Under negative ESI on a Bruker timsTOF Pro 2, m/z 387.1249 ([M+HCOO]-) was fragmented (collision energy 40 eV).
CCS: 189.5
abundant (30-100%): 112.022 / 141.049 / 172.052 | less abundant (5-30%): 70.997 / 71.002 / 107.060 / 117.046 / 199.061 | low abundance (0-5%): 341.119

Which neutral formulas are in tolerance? C16H18N6OS (+1.2 ppm), C15H22N2O5S (+5.1 ppm), C18H27ClS2 (+7.1 ppm), C13H28ClN2O2PS (-9.0 ppm), C17H23ClO5 (+9.6 ppm); 72 CHNOPSFCl formulas within 10 ppm. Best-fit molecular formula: C16H18N6OS. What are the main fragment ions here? 141.049 C6H9N2S-; 117.046 C7H5N2-; 112.022 C5H6NS-. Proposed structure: Cc1nc(C)c(CNC(=O)NCc2cccc(-n3cncn3)c2)s1.
